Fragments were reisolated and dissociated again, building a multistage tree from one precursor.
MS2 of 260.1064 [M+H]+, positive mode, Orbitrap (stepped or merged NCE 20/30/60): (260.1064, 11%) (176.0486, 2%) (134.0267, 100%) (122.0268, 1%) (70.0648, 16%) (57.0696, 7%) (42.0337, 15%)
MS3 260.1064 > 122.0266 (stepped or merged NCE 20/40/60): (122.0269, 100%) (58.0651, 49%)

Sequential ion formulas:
C10H18N3O3S+ -(C7H10N2O)-> C3H8NO2S+
1. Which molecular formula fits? C10H17N3O3S
2. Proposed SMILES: CC(C)(C)c1nc(CN2CCCS2(=O)=O)no1
